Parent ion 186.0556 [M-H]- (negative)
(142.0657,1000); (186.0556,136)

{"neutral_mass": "187.0633", "formula": "C11H9NO2", "fragments": "142.0657 C10H8N-", "class": "Organoheterocyclic compounds > Quinolines and derivatives", "smiles": "c12ccccc1nc(C)cc2C(=O)O", "instrument": "Orbitrap ID-X", "collision_energy": "15% (normalized)"}
